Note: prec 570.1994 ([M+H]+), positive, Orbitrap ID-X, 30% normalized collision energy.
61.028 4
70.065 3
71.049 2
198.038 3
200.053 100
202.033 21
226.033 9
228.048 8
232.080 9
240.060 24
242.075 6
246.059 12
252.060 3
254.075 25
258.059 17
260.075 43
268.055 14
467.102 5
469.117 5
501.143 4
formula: C31H31N5O2S2
fragments: 268.055 C14H10N3OS+, 260.075 C14H14NO2S+, 258.059 C14H12NO2S+, 254.075 C14H12N3S+, 246.059 C13H12NO2S+, 240.060 C13H10N3S+, 202.033 C11H8NOS+, 200.053 C12H10NS+
class: Anilides
smiles: COCCCc1sc(-c2ccccc2)nc1C(=O)Nc1ccccc1-c1nc2cc(CN3CCCC3)cnc2s1
